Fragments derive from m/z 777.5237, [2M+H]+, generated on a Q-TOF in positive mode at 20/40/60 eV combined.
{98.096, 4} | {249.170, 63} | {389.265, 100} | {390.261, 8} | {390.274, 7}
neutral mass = 388.2587
formula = C20H32N6O2
fragments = 249.170 C13H21N4O+, 98.096 C6H12N+
rdbe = 8
smiles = O=C(NC1CCCCNC1)N1CCC(c2nccc(N3CCOCC3)n2)CC1
